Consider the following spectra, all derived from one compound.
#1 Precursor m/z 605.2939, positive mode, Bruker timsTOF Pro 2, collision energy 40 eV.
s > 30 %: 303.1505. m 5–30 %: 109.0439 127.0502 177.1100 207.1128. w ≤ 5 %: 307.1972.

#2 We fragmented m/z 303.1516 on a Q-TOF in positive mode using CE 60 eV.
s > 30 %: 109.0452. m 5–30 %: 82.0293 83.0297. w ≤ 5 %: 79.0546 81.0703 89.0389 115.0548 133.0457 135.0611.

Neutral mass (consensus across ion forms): 302.1433 from 605.2939 as [2M+H]+; 302.1443 from 303.1516 as [M+H]+
{"formula": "C17H19FN2O2", "fragments": "from the [2M+H]+ precursor, 303.1505 C17H20FN2O2+; 207.1128 C11H15N2O2+; 127.0502 C5H7N2O2+; 109.0439 C7H6F+", "name": "N-{[1-(4-fluorophenyl)cyclopentyl]methyl}-3-methyl-1,2-oxazole-5-carboxamide", "smiles": "Cc1cc(C(=O)NCC2(c3ccc(F)cc3)CCCC2)on1"}
